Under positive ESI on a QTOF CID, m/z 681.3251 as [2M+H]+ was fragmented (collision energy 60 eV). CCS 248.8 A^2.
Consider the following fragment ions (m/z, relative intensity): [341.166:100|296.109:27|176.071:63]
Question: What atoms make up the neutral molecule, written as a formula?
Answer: C20H21FN2O2
Question: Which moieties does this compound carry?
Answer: amide; benzene ring; aryl fluoride
Question: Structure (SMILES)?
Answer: CC1Cc2cccc(F)c2N(C(=O)c2cccc(C(=O)N(C)C)c2)C1
